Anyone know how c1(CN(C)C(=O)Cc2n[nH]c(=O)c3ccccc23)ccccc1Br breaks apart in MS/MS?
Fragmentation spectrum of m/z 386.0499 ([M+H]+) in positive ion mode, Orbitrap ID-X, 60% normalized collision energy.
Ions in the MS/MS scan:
89.0386 3 C7H5+
90.0463 13 C7H6+
95.0491 2
103.0541 28 C8H7+
131.0491 5 C9H7O+
131.0605 3 C8H7N2+
159.0554 28 C9H7N2O+
168.9649 100 C7H6Br+
